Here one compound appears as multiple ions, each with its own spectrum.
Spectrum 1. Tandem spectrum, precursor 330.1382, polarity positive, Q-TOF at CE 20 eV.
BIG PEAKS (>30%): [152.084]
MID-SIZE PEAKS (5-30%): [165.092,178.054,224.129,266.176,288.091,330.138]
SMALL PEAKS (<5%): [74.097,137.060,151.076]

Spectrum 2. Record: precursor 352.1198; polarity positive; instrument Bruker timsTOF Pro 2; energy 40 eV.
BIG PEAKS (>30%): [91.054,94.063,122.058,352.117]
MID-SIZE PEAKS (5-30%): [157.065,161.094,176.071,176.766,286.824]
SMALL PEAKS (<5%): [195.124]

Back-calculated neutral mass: 329.1309 from 330.1382 as [M+H]+; 329.1306 from 352.1198 as [M+Na]+.
FORMULA	C15H23NO5S
FRAGMENTS	from the [M+H]+ precursor, 288.091 C12H18NO5S+, 178.054 C6H12NO3S+, 152.084 C9H12O2+
SMILES	COc1cc(C)c(S(=O)(=O)CC(=O)N(C)C(C)C)cc1OC
NAME	2-(4,5-dimethoxy-2-methylbenzenesulfonyl)-N-methyl-N-(propan-2-yl)acetamide
